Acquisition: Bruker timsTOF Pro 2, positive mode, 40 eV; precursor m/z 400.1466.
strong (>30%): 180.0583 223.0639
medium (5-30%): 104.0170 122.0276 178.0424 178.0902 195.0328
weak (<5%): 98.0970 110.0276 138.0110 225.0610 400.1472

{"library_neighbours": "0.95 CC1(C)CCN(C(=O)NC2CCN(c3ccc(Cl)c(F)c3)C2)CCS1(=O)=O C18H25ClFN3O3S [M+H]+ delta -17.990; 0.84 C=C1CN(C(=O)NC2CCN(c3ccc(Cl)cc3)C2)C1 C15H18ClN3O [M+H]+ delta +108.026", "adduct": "[M+H]+", "neutral_mass": "399.1383", "candidate_formulas": "C18H26ClN3O3S (+2.5 ppm), C15H25Cl2F2N5O (-2.8 ppm), C13H26FN5O4S2 (-4.3 ppm), C19H19ClFN7 (+4.7 ppm), C12H27ClN7O2PS (+5.0 ppm); 131 CHNOPSFCl formulas within 10 ppm", "formula": "C18H26ClN3O3S", "groups": "sulfone; aniline nitrogen; urea; benzene ring; pyrrolidine; aryl chloride", "smiles": "CC1(C)CCN(C(=O)NC2CCN(c3ccc(Cl)cc3)C2)CCS1(=O)=O"}
